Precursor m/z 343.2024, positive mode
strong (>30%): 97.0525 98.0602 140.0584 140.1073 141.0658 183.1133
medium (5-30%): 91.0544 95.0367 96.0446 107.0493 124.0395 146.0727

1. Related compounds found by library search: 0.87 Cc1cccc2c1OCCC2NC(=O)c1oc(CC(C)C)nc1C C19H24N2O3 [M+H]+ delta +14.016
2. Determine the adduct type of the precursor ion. [M+H]+
3. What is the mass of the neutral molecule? 342.1943
4. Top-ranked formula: C20H26N2O3
5. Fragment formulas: 183.1133 C9H15N2O2+, 141.0658 C6H9N2O2+, 140.1073 C8H14NO+, 140.0584 C6H8N2O2+, 124.0395 C6H6NO2+, 98.0602 C5H8NO+, 97.0525 C5H7NO+, 96.0446 C5H6NO+
6. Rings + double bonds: 9
7. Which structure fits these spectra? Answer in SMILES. Cc1nc(CC(C)C)oc1C(=O)NC1CC(C)(C)Oc2ccccc21
8. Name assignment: N-(2,2-dimethyl-3,4-dihydro-2H-1-benzopyran-4-yl)-4-methyl-2-(2-methylpropyl)-1,3-oxazole-5-carboxamide
9. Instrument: Bruker timsTOF Pro 2
10. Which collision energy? 60 eV
11. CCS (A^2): 194.5
